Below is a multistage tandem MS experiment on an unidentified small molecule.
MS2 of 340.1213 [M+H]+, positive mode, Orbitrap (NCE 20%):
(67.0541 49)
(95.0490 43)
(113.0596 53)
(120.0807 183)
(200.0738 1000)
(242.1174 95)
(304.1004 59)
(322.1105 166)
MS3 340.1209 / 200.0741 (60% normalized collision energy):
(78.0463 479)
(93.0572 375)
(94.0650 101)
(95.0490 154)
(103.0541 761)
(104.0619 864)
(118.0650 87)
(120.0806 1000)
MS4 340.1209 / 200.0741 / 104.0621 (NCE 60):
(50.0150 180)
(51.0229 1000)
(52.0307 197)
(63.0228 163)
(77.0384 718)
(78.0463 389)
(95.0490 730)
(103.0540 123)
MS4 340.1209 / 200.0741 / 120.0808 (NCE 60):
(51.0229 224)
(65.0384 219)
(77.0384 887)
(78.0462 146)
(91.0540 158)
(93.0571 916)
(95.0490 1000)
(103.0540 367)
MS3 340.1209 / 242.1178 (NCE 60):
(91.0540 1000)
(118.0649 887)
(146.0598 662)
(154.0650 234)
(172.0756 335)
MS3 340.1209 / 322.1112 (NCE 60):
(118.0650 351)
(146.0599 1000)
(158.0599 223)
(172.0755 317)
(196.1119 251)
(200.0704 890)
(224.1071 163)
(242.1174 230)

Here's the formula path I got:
C16H22NO5S+, minus C7H8O3 gives C9H14NO2S+, minus CH6NO2S gives C8H8+
C16H22NO5S+, minus C7H8O3 gives C9H14NO2S+, minus CH4O2S gives C8H10N+
C16H22NO5S+, minus CH6O3S gives C15H16NO2+
C16H22NO5S+, minus H2O gives C16H20NO4S+
formula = C16H21NO5S
smiles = C(=O)(O)C1(C(=O)Nc2ccc(CCS(C)(=O)=O)cc2)CCCC1
